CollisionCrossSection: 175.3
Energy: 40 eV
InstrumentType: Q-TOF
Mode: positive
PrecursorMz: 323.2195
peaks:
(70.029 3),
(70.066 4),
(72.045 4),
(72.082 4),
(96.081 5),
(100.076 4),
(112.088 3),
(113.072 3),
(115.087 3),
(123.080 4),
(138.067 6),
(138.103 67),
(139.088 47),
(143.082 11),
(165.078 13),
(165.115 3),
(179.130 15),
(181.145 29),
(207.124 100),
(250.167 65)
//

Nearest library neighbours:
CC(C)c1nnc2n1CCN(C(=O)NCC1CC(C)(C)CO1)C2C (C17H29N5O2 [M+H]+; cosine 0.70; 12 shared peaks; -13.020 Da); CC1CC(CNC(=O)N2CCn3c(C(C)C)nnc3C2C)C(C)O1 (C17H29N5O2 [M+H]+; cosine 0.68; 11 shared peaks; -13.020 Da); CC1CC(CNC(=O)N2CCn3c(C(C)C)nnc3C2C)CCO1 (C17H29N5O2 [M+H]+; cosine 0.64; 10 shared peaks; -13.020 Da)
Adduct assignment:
[M+H]+
What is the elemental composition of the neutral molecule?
C15H26N6O2
What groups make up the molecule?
amide; urea
Proposed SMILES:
CC(NC(=O)N1CCn2c(C(C)C)nnc2C1C)C(=O)N(C)C
